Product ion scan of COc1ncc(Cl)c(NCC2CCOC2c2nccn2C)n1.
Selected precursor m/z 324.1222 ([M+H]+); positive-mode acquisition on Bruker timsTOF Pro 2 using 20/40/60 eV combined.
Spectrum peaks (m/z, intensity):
{"ions": [[95.0614, 38, "C5H7N2+"], [107.0612, 115, "C6H7N2+"], [115.0068, 22, "C4H4ClN2+"], [119.0616, 20], [120.0690, 49, "C7H8N2+"], [121.0768, 70, "C7H9N2+"], [122.0848, 163, "C7H10N2+"], [123.0924, 179, "C7H11N2+"], [129.0223, 24], [133.0769, 62, "C8H9N2+"], [134.0844, 44, "C8H10N2+"], [135.0927, 206], [143.0018, 148, "C5H4ClN2O+"], [147.0928, 36], [153.1033, 961, "C8H13N2O+"], [165.1035, 172], [172.0284, 261, "C6H7ClN3O+"], [324.1224, 999, "C14H19ClN5O2+"]]}
Collision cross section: 168.7
